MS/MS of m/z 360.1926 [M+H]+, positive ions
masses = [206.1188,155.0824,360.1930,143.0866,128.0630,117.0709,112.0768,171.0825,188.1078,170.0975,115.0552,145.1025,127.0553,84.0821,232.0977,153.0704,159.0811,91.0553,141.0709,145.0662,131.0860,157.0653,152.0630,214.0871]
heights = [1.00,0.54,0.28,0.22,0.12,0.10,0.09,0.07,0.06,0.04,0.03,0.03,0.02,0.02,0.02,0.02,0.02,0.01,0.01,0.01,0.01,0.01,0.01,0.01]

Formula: C19H25N3O4
Precursor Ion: C19H26N3O4+
Rdbe: 9
Smiles: C1(=O)NCCCC1CNC(=O)N1CCC(c2ccccc2C(=O)O)CC1
Instrument: Bruker timsTOF Pro 2
Collision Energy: 20/40/60 eV combined
Ccs: 191.8
